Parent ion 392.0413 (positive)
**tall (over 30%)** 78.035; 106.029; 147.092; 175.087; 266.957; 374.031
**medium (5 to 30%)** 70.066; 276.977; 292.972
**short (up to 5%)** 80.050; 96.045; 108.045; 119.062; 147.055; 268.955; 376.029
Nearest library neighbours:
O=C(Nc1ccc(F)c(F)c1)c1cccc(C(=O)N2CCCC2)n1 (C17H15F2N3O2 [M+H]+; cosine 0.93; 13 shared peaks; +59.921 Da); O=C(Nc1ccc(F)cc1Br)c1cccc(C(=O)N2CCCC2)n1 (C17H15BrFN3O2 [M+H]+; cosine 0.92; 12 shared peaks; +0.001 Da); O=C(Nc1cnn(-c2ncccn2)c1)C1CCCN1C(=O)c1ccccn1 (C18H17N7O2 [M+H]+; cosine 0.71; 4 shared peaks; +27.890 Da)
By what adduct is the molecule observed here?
[M+H]+
MolecularFormula:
C17H15BrFN3O2
Identify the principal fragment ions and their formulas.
374.031 C17H14BrFN3O+, 292.972 C12H7BrFN2O+, 276.977 C12H7BrFN2+, 175.087 C10H11N2O+, 147.092 C9H11N2+, 147.055 C8H7N2O+, 70.066 C4H8N+
Which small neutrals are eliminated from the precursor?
H2O (water) to 374.031
Diagnostic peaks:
70.066 = pyrrolinium (proline/pyrrolidine immonium)
Notes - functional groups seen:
amide, benzene ring, pyridine, pyrrolidine, aryl fluoride, aryl bromide
Resolved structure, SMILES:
c1(Br)ccc(NC(=O)c2cccc(C(=O)N3CCCC3)n2)cc1F
Which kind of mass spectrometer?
Bruker timsTOF Pro 2
Collision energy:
40 eV
CCS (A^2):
188.7
